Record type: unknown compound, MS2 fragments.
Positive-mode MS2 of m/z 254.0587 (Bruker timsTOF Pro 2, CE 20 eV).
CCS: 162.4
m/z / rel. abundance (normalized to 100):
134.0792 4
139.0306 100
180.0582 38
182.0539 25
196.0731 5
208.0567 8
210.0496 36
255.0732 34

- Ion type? [M+H-NH3]+
- Which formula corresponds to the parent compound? C12H15ClN2O3
- Propose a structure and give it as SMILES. Cc1ccc(CC(=O)NC(CO)C(N)=O)cc1Cl
